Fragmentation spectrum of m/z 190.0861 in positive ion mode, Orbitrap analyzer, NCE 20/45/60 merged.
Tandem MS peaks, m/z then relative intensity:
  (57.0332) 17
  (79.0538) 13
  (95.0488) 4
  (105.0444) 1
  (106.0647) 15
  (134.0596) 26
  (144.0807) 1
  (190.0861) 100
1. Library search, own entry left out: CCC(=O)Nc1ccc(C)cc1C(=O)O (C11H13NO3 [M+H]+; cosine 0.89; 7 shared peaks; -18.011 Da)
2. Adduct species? [M+H-H2O]+
3. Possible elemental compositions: C9H15F2NS (+0.3 ppm), C11H13NO3 (-0.7 ppm), C6H14ClN5O (+3.4 ppm), C5H14N5O2P (+4.2 ppm)
4. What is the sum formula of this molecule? C11H13NO3
5. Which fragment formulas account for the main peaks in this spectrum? 134.0596 C8H8NO+, 106.0647 C7H8N+, 57.0332 C3H5O+
6. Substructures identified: carboxylic acid, amide, benzene ring
7. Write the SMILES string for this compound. c1(NC(=O)CC)c(C)cccc1C(=O)O
